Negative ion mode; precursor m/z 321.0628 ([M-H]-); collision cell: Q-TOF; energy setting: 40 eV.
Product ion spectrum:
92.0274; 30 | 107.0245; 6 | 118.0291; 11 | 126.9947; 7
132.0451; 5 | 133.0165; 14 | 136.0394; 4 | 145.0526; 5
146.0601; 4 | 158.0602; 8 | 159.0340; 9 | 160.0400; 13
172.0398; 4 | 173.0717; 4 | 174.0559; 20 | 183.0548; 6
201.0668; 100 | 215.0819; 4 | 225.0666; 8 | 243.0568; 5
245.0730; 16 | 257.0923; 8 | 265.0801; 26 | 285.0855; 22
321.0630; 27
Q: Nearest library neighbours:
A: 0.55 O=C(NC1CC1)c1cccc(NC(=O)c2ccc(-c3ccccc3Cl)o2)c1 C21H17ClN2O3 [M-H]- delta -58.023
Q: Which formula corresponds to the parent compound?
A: C13H14ClF3N2O2
Q: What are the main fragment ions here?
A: 285.0855 C13H12F3N2O2-; 265.0801 C13H11F2N2O2-; 201.0668 C11H9N2O2-
Q: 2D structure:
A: Clc1ccc(O)cc1C(=O)NC1CCN(CC(F)(F)F)C1
